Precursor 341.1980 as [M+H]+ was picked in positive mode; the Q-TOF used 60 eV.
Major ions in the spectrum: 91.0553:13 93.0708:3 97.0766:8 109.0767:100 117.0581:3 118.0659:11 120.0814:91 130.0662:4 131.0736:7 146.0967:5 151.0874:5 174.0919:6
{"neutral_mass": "340.1899", "precursor_ion": "C19H25N4O2+", "fragments": "120.0814 C8H10N+; 109.0767 C6H9N2+; 91.0553 C7H7+", "formula": "C19H24N4O2", "rdbe": "10", "groups": "amide, lactam, benzene ring, pyrazole", "smiles": "Cc1ccc(N2CCC(NC(=O)CCc3cnn(C)c3C)C2=O)cc1", "name": "3-(1,5-dimethyl-1H-pyrazol-4-yl)-N-[1-(4-methylphenyl)-2-oxopyrrolidin-3-yl]propanamide"}
